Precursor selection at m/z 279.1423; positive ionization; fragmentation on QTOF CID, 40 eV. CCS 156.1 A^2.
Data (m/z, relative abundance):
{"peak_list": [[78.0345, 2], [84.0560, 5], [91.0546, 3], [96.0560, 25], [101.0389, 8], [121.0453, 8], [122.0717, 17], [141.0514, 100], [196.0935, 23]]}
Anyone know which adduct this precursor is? [M+H]+. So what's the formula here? C14H16F2N4. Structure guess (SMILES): c1cc(F)c(F)cc1CCNC1CCc2ncnn2C1.
